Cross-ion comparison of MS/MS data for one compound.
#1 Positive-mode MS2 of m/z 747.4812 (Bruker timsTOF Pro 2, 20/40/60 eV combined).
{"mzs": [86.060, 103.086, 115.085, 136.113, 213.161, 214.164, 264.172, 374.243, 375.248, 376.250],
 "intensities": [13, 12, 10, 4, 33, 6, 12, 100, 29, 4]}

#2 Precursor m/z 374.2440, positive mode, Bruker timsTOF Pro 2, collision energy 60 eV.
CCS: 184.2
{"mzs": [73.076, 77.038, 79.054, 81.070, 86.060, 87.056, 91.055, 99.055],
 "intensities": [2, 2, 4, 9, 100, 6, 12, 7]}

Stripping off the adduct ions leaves 373.2370 from 747.4812 as [2M+H]+; 373.2367 from 374.2440 as [M+H]+.
formula	C21H31N3O3
fragments	from the [M+H]+ precursor, 99.055 C4H7N2O+, 91.055 C7H7+, 87.056 C3H7N2O+, 86.060 C4H8NO+, 81.070 C6H9+
smiles	C1CC2(CCO1)CCN(C(=O)NCCCc1ccccc1)CCN2C(C)=O
